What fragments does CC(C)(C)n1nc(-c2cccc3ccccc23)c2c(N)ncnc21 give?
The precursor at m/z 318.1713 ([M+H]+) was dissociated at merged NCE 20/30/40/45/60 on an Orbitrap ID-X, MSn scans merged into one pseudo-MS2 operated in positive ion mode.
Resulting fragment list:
LARGE (30-100%): 262.1090 [C15H12N5+], 318.1718 [C19H20N5+]
MEDIUM (5-30%): 190.0654, 218.0719, 235.0983, 245.0827 [C15H9N4+]
SMALL (0-5%): 45.0448, 193.0764, 216.0687, 217.0765, 220.0875
